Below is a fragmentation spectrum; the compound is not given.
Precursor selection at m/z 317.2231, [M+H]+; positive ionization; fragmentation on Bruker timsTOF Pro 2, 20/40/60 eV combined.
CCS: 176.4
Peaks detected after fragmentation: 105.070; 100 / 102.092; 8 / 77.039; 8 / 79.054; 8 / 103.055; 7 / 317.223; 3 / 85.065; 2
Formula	C19H28N2O2
Smiles	CC(c1ccccc1)N(CC1CCC1)C(=O)NC1CCOCC1
